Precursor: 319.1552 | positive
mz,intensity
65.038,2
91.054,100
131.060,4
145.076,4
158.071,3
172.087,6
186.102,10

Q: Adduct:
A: [M+H]+
Q: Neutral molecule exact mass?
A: 318.1481
Q: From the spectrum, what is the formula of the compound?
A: C19H18N4O
Q: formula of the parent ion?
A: C19H19N4O+
Q: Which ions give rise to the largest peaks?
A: 186.102 C11H12N3+, 172.087 C10H10N3+, 91.054 C7H7+
Q: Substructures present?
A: lactam, benzene ring, piperazine
Q: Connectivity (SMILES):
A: O=C1CN(c2cnc3ccccc3n2)CCN1Cc1ccccc1
Q: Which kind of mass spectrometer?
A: Orbitrap ID-X
Q: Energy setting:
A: NCE 60%
